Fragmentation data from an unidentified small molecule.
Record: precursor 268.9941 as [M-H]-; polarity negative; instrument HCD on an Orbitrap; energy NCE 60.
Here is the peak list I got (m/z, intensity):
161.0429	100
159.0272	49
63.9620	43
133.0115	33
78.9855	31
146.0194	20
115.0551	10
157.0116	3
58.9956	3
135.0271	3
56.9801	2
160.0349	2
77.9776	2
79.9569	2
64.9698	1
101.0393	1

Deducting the [M-H]- adduct from the precursor gives 268.9941 + 1.0073 = 270.0014 Da.
The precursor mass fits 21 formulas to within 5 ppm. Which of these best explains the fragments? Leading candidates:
C6H10F4O3S2 +2.3 ppm, 95%
C11H10O4S2 -2.5 ppm, 100%
C5H9F3O7S -2.7 ppm, 95%
Formula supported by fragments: C11H10O4S2, -2.5 ppm, RDBE 7.
Identify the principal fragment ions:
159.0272 C10H7S-, loss of CH2O4S
146.0194 C9H6S-, loss of C2H3O4S
133.0115 C8H5S-, loss of C3H4O4S
78.9855 CH3O2S-, loss of C10H6O2S
63.9620 O2S-, loss of C11H9O2S
The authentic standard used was 3-(methanesulfonylmethyl)-1-benzothiophene-2-carboxylic acid, C11H10O4S2, SMILES CS(=O)(=O)Cc1c(C(=O)O)sc2ccccc12.
